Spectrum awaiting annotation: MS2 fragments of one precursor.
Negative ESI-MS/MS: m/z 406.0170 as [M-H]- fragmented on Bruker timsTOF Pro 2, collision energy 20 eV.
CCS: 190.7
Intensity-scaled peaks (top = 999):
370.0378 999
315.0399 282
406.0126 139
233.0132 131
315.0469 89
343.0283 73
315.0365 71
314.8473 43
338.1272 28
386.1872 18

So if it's [M-H]-, the molecule itself is 406.0170 + 1.0073 = 407.0243 Da.
Mass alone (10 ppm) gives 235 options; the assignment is C18H12Cl2FN3O3, error +0.7 ppm, RDBE 13.
Explained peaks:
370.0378 C18H10ClFN3O3-, loss of hydrogen chloride (ClH)
343.0283 C17H9ClFN2O3-, loss of CH2ClN
315.0365 C16H9ClFN2O2-, loss of C2H2ClNO
Output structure Cc1onc(-c2ccc(Cl)cc2Cl)c1C(=O)Nc1ccc(F)c(C(N)=O)c1, formula C18H12Cl2FN3O3.
